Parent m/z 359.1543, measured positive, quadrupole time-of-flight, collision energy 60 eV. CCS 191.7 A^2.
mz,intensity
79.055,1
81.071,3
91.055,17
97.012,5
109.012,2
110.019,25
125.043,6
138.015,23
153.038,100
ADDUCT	[M+H]+
FORMULA	C18H22N4O2S
SMILES	CCc1sc(C(=O)N2CCN(c3ncccc3C(N)=O)CC2)cc1C
